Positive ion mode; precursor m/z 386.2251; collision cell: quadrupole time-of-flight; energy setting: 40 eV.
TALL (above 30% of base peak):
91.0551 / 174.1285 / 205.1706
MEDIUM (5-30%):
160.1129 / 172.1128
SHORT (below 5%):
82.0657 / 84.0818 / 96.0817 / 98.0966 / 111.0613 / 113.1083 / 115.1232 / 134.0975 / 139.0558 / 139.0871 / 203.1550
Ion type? [M+H]+. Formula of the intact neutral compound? C22H28FN3O2. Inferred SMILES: CN(CC1CCN(Cc2ccccc2)C1)C(=O)NCc1ccc(CO)c(F)c1. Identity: 3-[(1-benzylpyrrolidin-3-yl)methyl]-1-{[3-fluoro-4-(hydroxymethyl)phenyl]methyl}-3-methylurea.
